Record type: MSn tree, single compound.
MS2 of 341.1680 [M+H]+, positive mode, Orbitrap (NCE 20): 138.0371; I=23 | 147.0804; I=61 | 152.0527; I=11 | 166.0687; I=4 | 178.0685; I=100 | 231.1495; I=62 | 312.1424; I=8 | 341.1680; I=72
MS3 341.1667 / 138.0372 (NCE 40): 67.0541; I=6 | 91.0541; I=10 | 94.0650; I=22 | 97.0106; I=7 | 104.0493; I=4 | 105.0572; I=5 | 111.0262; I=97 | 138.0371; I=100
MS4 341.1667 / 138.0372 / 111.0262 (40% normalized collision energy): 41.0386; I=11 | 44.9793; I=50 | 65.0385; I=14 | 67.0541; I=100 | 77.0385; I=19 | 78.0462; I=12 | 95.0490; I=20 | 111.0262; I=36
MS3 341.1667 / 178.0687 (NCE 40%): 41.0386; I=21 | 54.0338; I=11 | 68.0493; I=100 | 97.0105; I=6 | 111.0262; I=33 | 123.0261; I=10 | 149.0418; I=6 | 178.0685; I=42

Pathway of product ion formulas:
C20H25N2OS+, minus C13H17NO gives C7H8NS+, minus CHN gives C6H7S+
C20H25N2OS+, minus C10H13NO gives C10H12NS+
Determine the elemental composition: C20H24N2OS. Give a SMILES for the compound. CCCc1ccc(C(=O)N2CC(N3CCc4sccc4C3)C2)cc1.
